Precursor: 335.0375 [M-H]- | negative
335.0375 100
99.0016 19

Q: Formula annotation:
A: C14H13ClN4O2S
Q: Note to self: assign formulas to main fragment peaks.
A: 99.0016 C3H3N2S-
Q: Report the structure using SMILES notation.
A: O=C(CN1CCN(c2cccc(Cl)c2)C1=O)Nc1nccs1
Q: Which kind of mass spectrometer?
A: Orbitrap ID-X
Q: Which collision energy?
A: 20% (normalized)
